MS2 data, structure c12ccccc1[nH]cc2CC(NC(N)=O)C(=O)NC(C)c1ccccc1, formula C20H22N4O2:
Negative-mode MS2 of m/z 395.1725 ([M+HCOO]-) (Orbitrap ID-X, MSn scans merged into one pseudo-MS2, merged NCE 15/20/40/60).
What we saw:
strong (>30%): 349.166 [C20H21N4O2-] 306.161 [C19H20N3O-] 177.103 [C10H13N2O-]
medium (5-30%): 44.998 41.998 [CNO-] 130.066 [C9H8N-]
weak (<5%): 73.041 [C2H5N2O-] 116.051 [C8H6N-]
